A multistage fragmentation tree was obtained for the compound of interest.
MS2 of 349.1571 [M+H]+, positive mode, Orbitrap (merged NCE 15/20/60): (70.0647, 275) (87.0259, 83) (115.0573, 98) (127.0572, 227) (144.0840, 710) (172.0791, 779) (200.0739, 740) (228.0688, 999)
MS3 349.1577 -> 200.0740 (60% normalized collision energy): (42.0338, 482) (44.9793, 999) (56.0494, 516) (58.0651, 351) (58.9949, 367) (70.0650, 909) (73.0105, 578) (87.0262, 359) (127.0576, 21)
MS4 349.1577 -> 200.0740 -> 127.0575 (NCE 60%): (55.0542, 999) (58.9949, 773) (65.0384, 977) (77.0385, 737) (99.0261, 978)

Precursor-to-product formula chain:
C18H25N2O3S+ -(C9H11NO)-> C9H14NO2S+ -(C2H3NO2)-> C7H11S+
{"formula": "C18H24N2O3S", "smiles": "C1(CC)SC(CC)C(=O)N(CC(=O)Nc2cccc(C)c2C)C1=O"}
